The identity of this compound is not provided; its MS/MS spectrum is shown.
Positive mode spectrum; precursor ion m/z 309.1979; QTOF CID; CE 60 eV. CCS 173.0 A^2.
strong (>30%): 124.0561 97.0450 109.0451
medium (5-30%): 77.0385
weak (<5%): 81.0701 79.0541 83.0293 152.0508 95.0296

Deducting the [M+H]+ adduct from the precursor gives 309.1979 - 1.0073 = 308.1906 Da.
16 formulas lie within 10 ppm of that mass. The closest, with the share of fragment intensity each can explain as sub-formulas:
C17H25FN2O2 +2.0 ppm, 100%
C12H28N4O3S +7.8 ppm, 55%
C12H23F3N6 -9.8 ppm, 28%
C15H24F4N2 +9.9 ppm, 28%
Alternative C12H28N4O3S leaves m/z 97.0450 unexplained; C17H25FN2O2 annotates it as C6H6F+.
With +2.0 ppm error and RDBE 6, C17H25FN2O2 fits the fragments better than the alternatives.
Fragment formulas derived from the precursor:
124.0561 C7H7FN+, loss of C10H19NO2
109.0451 C7H6F+, loss of C10H20N2O2; fluorobenzyl
97.0450 C6H6F+, loss of C11H20N2O2
81.0701 C6H9+, loss of C11H17FN2O2
77.0385 C6H5+, loss of C11H21FN2O2; phenyl
For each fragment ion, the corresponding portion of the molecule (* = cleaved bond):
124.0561 *NC(*)c1ccc(F)cc1
109.0451 *C(*)c1ccc(F)cc1
97.0450 *c1ccc(F)cc1
77.0385 *c1ccc(*)cc1
Identified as CC(C)(C)C1OCCC1CNC(C(N)=O)c1ccc(F)cc1 (molecular formula C17H25FN2O2).
